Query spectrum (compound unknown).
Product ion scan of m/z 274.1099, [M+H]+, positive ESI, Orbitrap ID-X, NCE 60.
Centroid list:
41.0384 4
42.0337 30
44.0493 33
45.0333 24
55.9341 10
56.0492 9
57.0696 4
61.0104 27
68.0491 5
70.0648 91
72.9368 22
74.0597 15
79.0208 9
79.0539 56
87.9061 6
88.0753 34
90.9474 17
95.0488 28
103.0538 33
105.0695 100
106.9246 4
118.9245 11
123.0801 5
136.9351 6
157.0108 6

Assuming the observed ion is [M+H]+, M is 274.1099 - 1.0073 = 273.1026 Da.
Formula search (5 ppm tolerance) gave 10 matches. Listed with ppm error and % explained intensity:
C13H12FN5O +0.1 ppm, 80%
C12H19NO4S -3.1 ppm, 86%
C10H13F2N5O2 -4.1 ppm, 80%
Fragment-based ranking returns C12H19NO4S; error = -3.1 ppm, RDBE = 4.
The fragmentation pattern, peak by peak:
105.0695 C8H9+, loss of C4H11NO4S
103.0538 C8H7+, loss of C4H13NO4S
88.0753 C4H10NO+, loss of C8H10O3S
70.0648 C4H8N+, loss of C8H12O4S
45.0333 C2H5O+, loss of C10H15NO3S
44.0493 C2H6N+, loss of C10H14O4S
42.0337 C2H4N+, loss of C10H16O4S
Result: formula C12H19NO4S, SMILES Cc1ccc(S(=O)(=O)N(CCO)CCO)c(C)c1
